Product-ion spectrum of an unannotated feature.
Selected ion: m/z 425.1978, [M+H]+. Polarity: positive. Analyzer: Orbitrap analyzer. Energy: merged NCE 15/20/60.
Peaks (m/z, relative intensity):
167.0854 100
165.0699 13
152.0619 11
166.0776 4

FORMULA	C26H24N4O2
NAME	4-{[4-(diphenylmethyl)piperazin-1-yl]carbonyl}phthalazin-1(2H)-one
SMILES	O=C(c1n[nH]c(=O)c2ccccc12)N1CCN(C(c2ccccc2)c2ccccc2)CC1
